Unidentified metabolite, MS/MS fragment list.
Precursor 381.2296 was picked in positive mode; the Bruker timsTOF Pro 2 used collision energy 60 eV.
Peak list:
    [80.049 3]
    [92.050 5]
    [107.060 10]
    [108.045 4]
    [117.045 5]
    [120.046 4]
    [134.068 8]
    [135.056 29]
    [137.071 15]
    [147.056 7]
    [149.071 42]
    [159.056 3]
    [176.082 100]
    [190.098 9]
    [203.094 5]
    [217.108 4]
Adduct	[M+H]+
Precursor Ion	C22H29N4O2+
Formula	C22H28N4O2
Rdbe	11
Groups	tertiary amine; aniline nitrogen; benzene ring; piperidine; furan; pyrimidine
Smiles	Cc1ccc(C)c(OC2CCN(Cc3nc(N)c4c(C)c(C)oc4n3)CC2)c1
